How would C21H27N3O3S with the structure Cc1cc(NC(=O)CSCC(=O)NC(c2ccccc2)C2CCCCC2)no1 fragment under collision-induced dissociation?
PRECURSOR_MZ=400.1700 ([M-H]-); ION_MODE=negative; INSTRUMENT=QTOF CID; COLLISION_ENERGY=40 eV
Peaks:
72.9763 (4) <C2HOS->
86.9915 (5) <C3H3OS->
96.0335 (16) <C4H4N2O->
97.0415 (100) <C4H5N2O->
108.0821 (34) <C7H10N->
109.0403 (3) <C5H5N2O->
139.0526 (3) <C6H7N2O2->
214.1228 (3)
260.1117 (22) <C15H18NOS->
260.1201 (3)
262.1272 (13) <C15H20NOS->
